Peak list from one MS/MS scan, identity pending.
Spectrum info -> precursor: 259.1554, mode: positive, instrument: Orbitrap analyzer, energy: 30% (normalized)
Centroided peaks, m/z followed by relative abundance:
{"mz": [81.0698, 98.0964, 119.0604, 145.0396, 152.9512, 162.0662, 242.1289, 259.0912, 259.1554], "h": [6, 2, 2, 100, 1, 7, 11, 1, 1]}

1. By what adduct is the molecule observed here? [M+H]+
2. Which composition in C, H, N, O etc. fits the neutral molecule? C14H18N4O
3. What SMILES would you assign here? C1(N)CCC(NC(=O)c2cnn3ccccc23)CC1
